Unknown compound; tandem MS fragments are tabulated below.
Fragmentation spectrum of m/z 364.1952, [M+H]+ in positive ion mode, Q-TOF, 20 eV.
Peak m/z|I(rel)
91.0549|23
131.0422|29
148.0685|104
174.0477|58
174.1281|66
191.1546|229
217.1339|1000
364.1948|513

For [M+H]+ the neutral molecule weighs 364.1952 - 1.0073 = 363.1879.
Mass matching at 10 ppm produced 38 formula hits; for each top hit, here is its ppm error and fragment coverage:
C20H27ClFN3 +0.5 ppm, 98%
C18H23F2N5O +2.4 ppm, 100%
C18H26FN5S -3.8 ppm, 98%
C11H26N9O3P -4.7 ppm, 100%
C21H22FN5 +5.5 ppm, 98%
Both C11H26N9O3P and C18H23F2N5O rationalize the MS/MS pattern to the same extent, and the correct formula is C18H23F2N5O (+2.4 ppm, RDBE 9).
Proposed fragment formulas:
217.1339 C13H17N2O+, loss of C5H7F2N3
191.1546 C12H19N2+, loss of C6H5F2N3O
174.1281 C12H16N+, loss of C6H8F2N4O
174.0477 C6H6F2N3O+, loss of C12H18N2
148.0685 C5H8F2N3+, loss of C13H16N2O
Fragment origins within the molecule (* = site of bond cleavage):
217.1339 *C(=O)NC1CCCN(Cc2ccccc2)C1
191.1546 *NC1CCCN(Cc2ccccc2)C1
174.1281 *C1CCCN(Cc2ccccc2)C1
174.0477 *C(=O)NCc1nccn1C(F)F
Everything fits 1-(1-benzylpiperidin-3-yl)-3-{[1-(difluoromethyl)-1H-imidazol-2-yl]methyl}urea, C18H23F2N5O, SMILES O=C(NCc1nccn1C(F)F)NC1CCCN(Cc2ccccc2)C1.
